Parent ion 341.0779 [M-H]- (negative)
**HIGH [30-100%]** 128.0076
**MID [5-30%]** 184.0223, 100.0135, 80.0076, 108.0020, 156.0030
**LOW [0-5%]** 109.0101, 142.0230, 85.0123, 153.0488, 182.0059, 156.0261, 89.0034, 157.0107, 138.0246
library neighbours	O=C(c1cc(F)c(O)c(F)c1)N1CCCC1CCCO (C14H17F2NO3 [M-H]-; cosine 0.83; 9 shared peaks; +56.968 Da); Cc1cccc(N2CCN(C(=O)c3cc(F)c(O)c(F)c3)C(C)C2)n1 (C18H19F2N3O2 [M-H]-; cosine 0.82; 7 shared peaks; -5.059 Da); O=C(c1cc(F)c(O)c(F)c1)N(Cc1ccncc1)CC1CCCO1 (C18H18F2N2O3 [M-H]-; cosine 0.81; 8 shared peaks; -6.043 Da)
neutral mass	342.0850
candidate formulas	C15H16F2N2O3S (+0.6 ppm), C15H14ClF3N4 (-2.1 ppm), C9H16ClF5N4O2 (-8.8 ppm), C17H15ClN4O2 (-9.3 ppm), C14H18N2O6S (-9.9 ppm); 103 CHNOPSFCl formulas within 10 ppm
formula	C15H16F2N2O3S
precursor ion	C15H15F2N2O3S-
fragments	156.0030 C7H2F2O2-, 128.0076 C6H2F2O-, 108.0020 C6HFO-, 100.0135 C5H2F2-
smiles	COC(C)c1nc(CN(C)C(=O)c2cc(F)c(O)c(F)c2)cs1
instrument	Bruker timsTOF Pro 2
collision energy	60 eV
ccs	184.8
